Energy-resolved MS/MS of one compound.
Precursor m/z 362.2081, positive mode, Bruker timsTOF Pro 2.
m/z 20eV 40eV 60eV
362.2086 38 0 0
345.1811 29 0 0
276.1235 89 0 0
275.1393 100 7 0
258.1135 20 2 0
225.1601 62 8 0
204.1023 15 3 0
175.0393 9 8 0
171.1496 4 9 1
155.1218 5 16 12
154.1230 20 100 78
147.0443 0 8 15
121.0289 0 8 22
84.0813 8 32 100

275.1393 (C15H19N2O3+) is most intense at low collision energy but is overtaken by 84.0813 (C5H10N+) at high collision energy.
adduct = [M+H]+
fragments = 345.1811 C19H25N2O4+, 275.1393 C15H19N2O3+, 258.1135 C15H16NO3+, 225.1601 C12H21N2O2+, 204.1023 C12H14NO2+, 154.1230 C9H16NO+, 147.0443 C9H7O2+, 121.0289 C7H5O2+
formula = C19H27N3O4
smiles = CCCC(=O)NC1CCCN(C(=O)CCOc2ccccc2C(N)=O)C1
